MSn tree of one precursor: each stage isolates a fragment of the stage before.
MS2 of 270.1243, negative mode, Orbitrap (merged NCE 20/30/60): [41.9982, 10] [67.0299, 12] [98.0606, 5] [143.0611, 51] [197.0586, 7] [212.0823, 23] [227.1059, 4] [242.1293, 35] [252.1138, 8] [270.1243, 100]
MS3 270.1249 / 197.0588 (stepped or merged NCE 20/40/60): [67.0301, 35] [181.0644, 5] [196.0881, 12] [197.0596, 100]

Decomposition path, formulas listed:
C15H16N3O2-, minus C4H9O gives C11H7N3O-
{"adduct": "[M-H]-", "formula": "C15H17N3O2", "smiles": "CC(NC(=O)C1(O)CC1)c1ccc(-n2ccnc2)cc1"}
